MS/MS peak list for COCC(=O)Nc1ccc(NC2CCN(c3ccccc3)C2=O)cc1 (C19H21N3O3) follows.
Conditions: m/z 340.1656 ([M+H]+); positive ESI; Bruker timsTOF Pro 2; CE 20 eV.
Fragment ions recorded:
DOMINANT [30-100%]: 180.0902 [C9H12N2O2+], 207.1135 [C11H15N2O2+], 340.1670 [C19H22N3O3+]
INTERMEDIATE [5-30%]: 106.0661 [C7H8N+], 247.1082 [C13H15N2O3+], 280.1454 [C17H18N3O+], 322.1562 [C19H20N3O2+]
MINOR [0-5%]: 160.0767 [C10H10NO+], 250.1351 [C16H16N3+], 267.1377
